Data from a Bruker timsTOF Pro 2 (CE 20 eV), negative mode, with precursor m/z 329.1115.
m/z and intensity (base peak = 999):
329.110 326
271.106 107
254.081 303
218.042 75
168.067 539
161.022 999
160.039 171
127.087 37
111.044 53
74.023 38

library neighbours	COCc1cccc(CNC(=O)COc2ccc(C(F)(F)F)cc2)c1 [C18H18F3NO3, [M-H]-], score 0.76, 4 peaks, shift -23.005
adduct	[M-H]-
neutral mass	330.1191
formula	C15H17F3N2O3
fragments	271.106 C13H14F3N2O-, 254.081 C13H11F3NO-, 168.067 C8H10NO3-, 161.022 C7H4F3O-, 74.023 C2H4NO2-
groups	amide, benzene ring, trifluoromethyl
smiles	NC(=O)C1CCCC1NC(=O)COc1cccc(C(F)(F)F)c1
